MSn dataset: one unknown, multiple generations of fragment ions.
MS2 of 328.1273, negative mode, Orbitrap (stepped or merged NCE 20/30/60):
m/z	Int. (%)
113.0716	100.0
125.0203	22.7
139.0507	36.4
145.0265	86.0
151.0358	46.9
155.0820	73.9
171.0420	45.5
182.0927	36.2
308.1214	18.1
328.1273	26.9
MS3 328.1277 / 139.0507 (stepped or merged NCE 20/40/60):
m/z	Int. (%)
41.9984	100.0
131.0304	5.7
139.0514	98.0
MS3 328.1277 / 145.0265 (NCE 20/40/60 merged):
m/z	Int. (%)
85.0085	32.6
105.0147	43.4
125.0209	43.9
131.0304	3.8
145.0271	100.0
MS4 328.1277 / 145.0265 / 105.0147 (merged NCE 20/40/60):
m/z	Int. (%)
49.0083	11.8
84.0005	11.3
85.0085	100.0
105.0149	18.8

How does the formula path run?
C15H17F3N3O2-, minus C9H10F3N gives C6H7N2O2-
C15H17F3N3O2-, minus C8H13N3O2 gives C7H4F3-, minus F2H2 gives C7H2F-
Q: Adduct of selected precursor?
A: [M-H]-
Q: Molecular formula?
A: C15H18F3N3O2
Q: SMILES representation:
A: N(C(=O)CNC(=O)CC(N)Cc1cc(F)c(F)cc1F)C1CC1
